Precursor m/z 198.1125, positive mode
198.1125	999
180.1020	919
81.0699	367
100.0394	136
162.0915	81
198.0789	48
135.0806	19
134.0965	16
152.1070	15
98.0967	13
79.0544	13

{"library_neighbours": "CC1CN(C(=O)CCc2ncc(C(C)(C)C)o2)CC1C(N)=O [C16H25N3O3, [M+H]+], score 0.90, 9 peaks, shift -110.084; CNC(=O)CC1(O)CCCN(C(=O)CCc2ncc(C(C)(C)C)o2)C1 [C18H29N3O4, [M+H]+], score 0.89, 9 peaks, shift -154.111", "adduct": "[M+H]+", "formula": "C10H15NO3", "fragments": "180.1020 C10H14NO2+; 162.0915 C10H12NO+", "groups": "carboxylic acid", "smiles": "CC(C)(C)c1cnc(CCC(=O)O)o1", "instrument": "Orbitrap ID-X", "collision_energy": "NCE 20"}
